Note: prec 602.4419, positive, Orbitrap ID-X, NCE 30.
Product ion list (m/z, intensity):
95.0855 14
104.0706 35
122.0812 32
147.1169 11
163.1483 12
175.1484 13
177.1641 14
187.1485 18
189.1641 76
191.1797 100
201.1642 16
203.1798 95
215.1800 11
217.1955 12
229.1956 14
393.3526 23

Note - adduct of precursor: [M+H]+. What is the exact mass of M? 601.4342. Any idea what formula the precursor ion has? C36H60NO6+. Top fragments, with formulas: 203.1798 C15H23+; 191.1797 C14H23+; 189.1641 C14H21+. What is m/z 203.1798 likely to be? C15H23+. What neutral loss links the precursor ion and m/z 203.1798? C21H37NO6. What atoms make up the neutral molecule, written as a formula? C36H59NO6. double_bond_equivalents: 8. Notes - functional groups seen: ester, alcohol, primary amine, steroid-type tetracycle. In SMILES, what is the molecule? C=C(C)C1CCC2(C(=O)OCC(N)(CO)CO)CCC3(C)C(CCC4C5(C)CCC(OC(C)=O)C(C)(C)C5CCC43C)C12.
